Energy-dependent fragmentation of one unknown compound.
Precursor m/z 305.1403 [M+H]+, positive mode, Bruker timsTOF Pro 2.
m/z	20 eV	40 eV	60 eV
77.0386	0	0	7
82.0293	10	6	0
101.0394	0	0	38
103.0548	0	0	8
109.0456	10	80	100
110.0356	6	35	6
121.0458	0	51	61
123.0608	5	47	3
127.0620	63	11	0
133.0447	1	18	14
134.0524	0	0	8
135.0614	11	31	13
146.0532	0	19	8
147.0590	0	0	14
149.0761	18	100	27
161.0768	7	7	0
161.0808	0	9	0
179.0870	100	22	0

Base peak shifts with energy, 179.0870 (C11H12FO+) first, then 109.0456 (C7H6F+) at the top of the ramp.
Q: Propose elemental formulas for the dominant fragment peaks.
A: 179.0870 C11H12FO+, 149.0761 C10H10F+, 146.0532 C10H7F+, 135.0614 C9H8F+, 133.0447 C9H6F+, 127.0620 C4H7N4O+, 123.0608 C8H8F+, 121.0458 C8H6F+
Q: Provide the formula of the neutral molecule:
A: C15H17FN4O2
Q: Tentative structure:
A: Cn1cc(C(=O)NC2(c3ccc(F)cc3)CCOCC2)nn1
